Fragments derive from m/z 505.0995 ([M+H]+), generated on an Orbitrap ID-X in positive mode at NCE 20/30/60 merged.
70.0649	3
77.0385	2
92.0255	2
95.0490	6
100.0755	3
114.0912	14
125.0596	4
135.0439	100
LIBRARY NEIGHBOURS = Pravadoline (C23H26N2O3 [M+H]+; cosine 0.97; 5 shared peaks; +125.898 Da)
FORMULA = C23H25IN2O3
DIAGNOSTIC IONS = 135.0439 = methylenedioxybenzyl or methoxybenzoyl; 100.0755 = methylene-morpholinium; 77.0385 = phenyl
RDBE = 12
CLASS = Benzoylindoles
SMILES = COc1ccc(C(=O)c2c(C)n(CCN3CCOCC3)c3cc(I)ccc23)cc1
